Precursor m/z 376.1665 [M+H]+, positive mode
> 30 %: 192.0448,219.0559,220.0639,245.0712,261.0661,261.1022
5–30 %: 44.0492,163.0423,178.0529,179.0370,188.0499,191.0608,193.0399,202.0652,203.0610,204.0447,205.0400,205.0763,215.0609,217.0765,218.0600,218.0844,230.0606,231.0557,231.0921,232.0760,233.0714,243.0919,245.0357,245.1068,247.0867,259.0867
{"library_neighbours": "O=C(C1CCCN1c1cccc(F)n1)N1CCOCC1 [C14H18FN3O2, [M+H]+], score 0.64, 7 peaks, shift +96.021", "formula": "C19H22FN3O4", "fragments": "245.0357 C12H6FN2O3+, 220.0639 C11H9FN2O2+, 219.0559 C11H8FN2O2+, 44.0492 C2H6N+", "class": "Quinoline carboxylic acids", "groups": "carboxylic acid, methoxy, secondary amine, aniline nitrogen, benzene ring, pyridine, piperazine", "smiles": "COc1c(N2CCNC(C)C2)c(F)cc2c(=O)c(C(=O)O)cn(C3CC3)c12", "name": "Gatifloxacin", "instrument": "Orbitrap ID-X", "collision_energy": "NCE 60%"}
